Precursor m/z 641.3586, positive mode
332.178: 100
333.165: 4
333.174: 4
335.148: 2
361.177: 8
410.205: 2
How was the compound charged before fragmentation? [2M+Na]+
Assigned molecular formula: C16H24FN3O2
Instrument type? Bruker timsTOF Pro 2
Energy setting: 40 eV
Collision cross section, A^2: 255.5
